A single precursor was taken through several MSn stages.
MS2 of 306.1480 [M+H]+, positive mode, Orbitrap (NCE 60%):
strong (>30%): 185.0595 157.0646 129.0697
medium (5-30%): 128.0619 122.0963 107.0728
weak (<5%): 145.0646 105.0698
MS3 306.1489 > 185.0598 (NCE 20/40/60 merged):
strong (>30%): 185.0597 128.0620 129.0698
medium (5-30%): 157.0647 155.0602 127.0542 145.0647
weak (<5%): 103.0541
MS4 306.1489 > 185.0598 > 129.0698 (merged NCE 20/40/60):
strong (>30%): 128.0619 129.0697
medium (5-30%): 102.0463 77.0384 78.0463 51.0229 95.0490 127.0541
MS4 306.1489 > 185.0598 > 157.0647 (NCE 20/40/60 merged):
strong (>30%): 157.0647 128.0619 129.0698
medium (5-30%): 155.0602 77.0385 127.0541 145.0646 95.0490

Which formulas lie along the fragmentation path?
C20H20NO2+ -(C8H11N)-> C12H9O2+ -(C2O2)-> C10H9+
C20H20NO2+ -(C8H11N)-> C12H9O2+ -(CO)-> C11H9O+
Give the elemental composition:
C20H19NO2
Compound:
N-(2,5-dimethylphenyl)-8-methyl-1-benzoxepine-4-carboxamide
Top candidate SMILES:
Cc1ccc(C)c(NC(=O)C2=Cc3ccc(C)cc3OC=C2)c1
